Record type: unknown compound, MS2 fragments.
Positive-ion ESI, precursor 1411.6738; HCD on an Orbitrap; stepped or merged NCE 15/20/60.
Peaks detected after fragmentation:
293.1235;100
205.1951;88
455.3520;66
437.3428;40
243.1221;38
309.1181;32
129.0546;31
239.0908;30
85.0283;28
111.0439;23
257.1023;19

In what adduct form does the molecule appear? [M+H]+
Empirical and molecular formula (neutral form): C66H106O32
SMILES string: CC1OC(OC2C(C)OC(OC3C(OC(=O)C45CCC(C)(C)CC4C4=CCC6C7(C)CCC(OC8OC(C(=O)O)C(O)C(O)C8OC8OC(CO)C(O)C(OC9OC(C)C(O)C(O)C9O)C8O)C(C)(CO)C7CCC6(C)C4(C)CC5)OC(CO)C(O)C3O)C(O)C2O)C(O)C(O)C1O
